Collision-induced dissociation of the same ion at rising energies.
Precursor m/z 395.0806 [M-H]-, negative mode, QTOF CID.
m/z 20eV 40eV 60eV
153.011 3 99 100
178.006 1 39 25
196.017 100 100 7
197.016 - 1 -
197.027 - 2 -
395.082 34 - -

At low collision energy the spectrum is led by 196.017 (C9H7ClNO2-); at high energy, 153.011 (C8H6ClO-) takes over.
FORMULA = C21H17ClN2O4
SMILES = O=C(Nc1ccc(CNC(=O)C2Cc3cc(Cl)ccc3O2)cc1)c1ccco1
